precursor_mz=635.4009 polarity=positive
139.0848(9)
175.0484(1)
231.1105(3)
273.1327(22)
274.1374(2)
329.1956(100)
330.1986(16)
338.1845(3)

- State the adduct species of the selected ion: [2M+Na]+
- Candidate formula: C16H26N4O2
- Interpreted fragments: 329.1956 C16H26N4NaO2+; 273.1327 C12H18N4NaO2+; 139.0848 C5H12N2NaO+
- Which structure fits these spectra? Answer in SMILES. CC(C)N(CC(N)=O)C(=O)c1cc(C2CC2)n(C(C)(C)C)n1
- Instrument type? Bruker timsTOF Pro 2
- Energy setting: 60 eV
- Collision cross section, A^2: 253.6
